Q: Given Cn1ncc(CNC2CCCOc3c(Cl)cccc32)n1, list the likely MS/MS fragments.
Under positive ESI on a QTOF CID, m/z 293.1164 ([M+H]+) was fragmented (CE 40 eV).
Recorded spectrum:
Ion m/z   INTENSITY label
-----------------------------
96.0567   12        C4H6N3+
115.0551  5         C9H7+
116.0622  3         C9H8+
117.0709  19        C9H9+
125.0161  27        C7H6Cl+
127.0552  5         C10H7+
131.0502  14        C9H7O+
141.0111  15        C7H6ClO+
145.0656  37        C10H9O+
146.0733  100
153.0474  5         C9H10Cl+
181.0424  36        C10H10ClO+
CCS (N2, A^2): 167.0
